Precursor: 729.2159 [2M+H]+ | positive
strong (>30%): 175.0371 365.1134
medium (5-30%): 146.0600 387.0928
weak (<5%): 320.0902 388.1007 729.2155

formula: C18H15F3N2O3
smiles: O=C1CC(C(=O)NCc2ccc(OC(F)(F)F)cc2)c2ccccc2N1
instrument: Bruker timsTOF Pro 2
collision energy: 20/40/60 eV combined
ccs: 245.2
